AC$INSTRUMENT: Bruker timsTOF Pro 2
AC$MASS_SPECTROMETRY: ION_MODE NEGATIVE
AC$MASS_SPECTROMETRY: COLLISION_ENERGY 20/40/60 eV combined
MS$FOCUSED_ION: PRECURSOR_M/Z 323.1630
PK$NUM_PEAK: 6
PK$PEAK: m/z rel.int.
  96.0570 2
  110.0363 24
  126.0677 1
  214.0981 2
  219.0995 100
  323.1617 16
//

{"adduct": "[M-H]-", "formula": "C17H20N6O", "precursor_ion": "C17H19N6O-", "fragments": "219.0995 C9H11N6O-; 110.0363 C4H4N3O-", "smiles": "CCc1nc(CNC(=O)c2ccn(CCc3ccccc3)n2)n[nH]1"}
